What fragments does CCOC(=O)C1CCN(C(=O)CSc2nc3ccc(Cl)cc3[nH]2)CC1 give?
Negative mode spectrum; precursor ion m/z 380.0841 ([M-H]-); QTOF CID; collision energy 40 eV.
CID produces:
mz,intensity
151.0068,4
159.0021,3
181.9716,39
194.9788,100
222.9742,49
CCS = 187.9
